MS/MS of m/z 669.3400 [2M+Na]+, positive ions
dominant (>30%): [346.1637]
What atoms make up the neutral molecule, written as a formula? C18H21N5O. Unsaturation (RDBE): 11. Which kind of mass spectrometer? Bruker timsTOF Pro 2. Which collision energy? 20 eV. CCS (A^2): 242.5.
